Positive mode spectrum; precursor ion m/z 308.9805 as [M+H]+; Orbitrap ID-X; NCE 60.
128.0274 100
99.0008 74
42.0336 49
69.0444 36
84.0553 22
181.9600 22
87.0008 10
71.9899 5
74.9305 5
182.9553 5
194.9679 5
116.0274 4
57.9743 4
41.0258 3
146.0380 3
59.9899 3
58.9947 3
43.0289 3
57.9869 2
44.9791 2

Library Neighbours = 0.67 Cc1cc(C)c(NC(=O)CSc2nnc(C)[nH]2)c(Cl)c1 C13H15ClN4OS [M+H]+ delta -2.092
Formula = C11H9BrN4S
Rdbe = 9
Groups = thioether; benzene ring; aryl bromide
Smiles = c1cc(Br)ccc1C1=Nn2c(C)nnc2SC1
Name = 6-(4-bromophenyl)-3-methyl-7H-[1,2,4]triazolo[3,4-b][1,3,4]thiadiazine
